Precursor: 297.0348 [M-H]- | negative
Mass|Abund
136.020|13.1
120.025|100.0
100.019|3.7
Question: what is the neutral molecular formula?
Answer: C12H11FN2O4S
Question: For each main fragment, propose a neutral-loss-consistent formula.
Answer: 120.025 C7H3FN-; 100.019 C7H2N-
Question: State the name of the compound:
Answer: 2-[N-(prop-2-en-1-yl)-2-cyano-3-fluorobenzenesulfonamido]acetic acid
Question: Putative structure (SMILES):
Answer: C=CCN(CC(=O)O)S(=O)(=O)c1cccc(F)c1C#N
Question: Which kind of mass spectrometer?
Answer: Bruker timsTOF Pro 2
Question: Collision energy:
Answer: 40 eV
Question: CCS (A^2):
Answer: 170.7
